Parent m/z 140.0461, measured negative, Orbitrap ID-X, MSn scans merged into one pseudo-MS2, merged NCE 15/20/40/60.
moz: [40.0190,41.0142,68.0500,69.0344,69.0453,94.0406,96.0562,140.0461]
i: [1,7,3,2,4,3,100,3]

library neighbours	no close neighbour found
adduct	[M-H]-
candidate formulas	C5H7N3O2 (-3.2 ppm)
formula	C5H7N3O2
fragments	96.0562 C4H6N3-
smiles	c1(CC(=O)O)cnnn1C
